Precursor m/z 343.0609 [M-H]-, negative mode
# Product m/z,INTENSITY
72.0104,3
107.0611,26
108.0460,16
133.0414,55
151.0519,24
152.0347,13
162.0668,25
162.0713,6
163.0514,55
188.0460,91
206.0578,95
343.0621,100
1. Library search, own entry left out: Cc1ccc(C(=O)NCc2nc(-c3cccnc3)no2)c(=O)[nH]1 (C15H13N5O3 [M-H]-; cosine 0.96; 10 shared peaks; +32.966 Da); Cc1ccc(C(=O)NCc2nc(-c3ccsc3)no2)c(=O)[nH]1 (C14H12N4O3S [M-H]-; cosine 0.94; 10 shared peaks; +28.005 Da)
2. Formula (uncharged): C16H13ClN4O3
3. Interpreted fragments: 163.0514 C8H7N2O2-; 151.0519 C7H7N2O2-; 133.0414 C7H5N2O-; 108.0460 C6H6NO-; 107.0611 C6H7N2-
4. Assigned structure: Cc1ccc(C(=O)NCc2nc(-c3ccc(Cl)cc3)no2)c(=O)[nH]1
5. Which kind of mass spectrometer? Bruker timsTOF Pro 2
6. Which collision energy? 20 eV
7. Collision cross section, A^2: 187.6
